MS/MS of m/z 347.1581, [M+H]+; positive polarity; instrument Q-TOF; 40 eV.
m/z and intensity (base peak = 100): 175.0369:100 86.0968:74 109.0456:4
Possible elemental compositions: C16H21F3N2O3 (+1.1 ppm), C20H24FO2P (+3.0 ppm), C24H23Cl (+5.8 ppm), C14H18F4N6 (-6.0 ppm); 65 CHNOPSFCl formulas within 10 ppm
Write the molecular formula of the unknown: C16H21F3N2O3
Diagnostic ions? 86.0968 = leucine/isoleucine immonium
Unsaturation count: 6
Resolved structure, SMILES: CNC(=O)C(CC(C)C)NC(=O)Cc1ccc(OC(F)(F)F)cc1
